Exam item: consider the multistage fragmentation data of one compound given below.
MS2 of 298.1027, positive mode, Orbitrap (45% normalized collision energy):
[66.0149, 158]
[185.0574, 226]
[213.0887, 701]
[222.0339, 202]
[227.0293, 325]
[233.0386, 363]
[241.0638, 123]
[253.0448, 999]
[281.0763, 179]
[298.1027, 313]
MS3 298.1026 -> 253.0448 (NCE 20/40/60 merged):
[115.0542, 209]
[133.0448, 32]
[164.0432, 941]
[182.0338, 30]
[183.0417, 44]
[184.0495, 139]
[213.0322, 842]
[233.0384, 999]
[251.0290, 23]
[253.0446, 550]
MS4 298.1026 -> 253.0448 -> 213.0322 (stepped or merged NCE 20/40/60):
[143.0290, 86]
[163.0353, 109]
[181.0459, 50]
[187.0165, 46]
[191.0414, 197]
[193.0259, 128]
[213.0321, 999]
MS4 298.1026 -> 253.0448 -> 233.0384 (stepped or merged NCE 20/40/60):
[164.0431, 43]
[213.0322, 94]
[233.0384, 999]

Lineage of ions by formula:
C13H14F6N+ -(C2H7N)-> C11H7F6+ -(F2H2)-> C11H5F4+
C13H14F6N+ -(C2H7N)-> C11H7F6+ -(FH)-> C11H6F5+
- Precursor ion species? [M+H]+
- Empirical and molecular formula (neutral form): C13H13F6N
- Structure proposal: FC(F)(F)c1cc(C2CCCCN2)cc(C(F)(F)F)c1
